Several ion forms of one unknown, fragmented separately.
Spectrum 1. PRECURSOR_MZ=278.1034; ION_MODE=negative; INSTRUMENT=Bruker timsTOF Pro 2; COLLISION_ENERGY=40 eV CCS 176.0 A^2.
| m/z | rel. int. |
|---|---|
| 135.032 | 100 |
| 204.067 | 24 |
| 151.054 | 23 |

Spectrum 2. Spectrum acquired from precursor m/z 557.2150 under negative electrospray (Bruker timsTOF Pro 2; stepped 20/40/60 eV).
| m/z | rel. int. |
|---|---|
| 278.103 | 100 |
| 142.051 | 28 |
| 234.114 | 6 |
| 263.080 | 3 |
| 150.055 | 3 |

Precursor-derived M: 279.1107 from 278.1034 as [M-H]-; 279.1111 from 557.2150 as [2M-H]-.
Formula:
C14H17NO5
Assigned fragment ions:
from the [M-H]- precursor, 204.067 C11H10NO3-
Resolved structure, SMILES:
COc1cccc(CNC(=O)C2CC2C(=O)O)c1OC
State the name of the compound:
2-{[(2,3-dimethoxyphenyl)methyl]carbamoyl}cyclopropane-1-carboxylic acid
